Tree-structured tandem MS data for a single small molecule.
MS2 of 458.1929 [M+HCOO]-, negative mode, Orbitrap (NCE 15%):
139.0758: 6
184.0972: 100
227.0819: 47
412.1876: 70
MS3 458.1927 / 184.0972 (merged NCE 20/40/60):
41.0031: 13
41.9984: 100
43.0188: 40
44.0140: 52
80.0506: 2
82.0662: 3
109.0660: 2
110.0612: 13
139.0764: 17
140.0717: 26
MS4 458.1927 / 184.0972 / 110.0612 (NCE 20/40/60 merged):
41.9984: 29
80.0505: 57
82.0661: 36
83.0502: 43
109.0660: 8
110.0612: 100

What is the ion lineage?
C23H28N3O7-, minus C14H14N2O4 gives C9H14NO3-, minus C3H6O2 gives C6H8NO-
formula	C22H27N3O5
smiles	NC(=O)c1ccccc1Oc1ccc(NC(=O)NC(CCO)C2CCOCC2)cc1
